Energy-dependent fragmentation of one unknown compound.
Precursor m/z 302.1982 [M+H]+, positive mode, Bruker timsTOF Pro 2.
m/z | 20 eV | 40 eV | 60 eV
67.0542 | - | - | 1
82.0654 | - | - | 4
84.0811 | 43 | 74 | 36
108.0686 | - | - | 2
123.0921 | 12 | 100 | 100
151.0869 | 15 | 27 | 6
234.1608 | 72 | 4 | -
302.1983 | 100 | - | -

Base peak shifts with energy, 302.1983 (C16H24N5O+) first, then 123.0921 (C7H11N2+) at the top of the ramp.
1. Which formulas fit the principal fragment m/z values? 234.1608 C13H20N3O+; 151.0869 C8H11N2O+; 123.0921 C7H11N2+; 84.0811 C5H10N+
2. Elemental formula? C16H23N5O
3. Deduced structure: Cc1nn(C)c(C)c1CC(=O)N1CCCC(n2ccnc2)C1
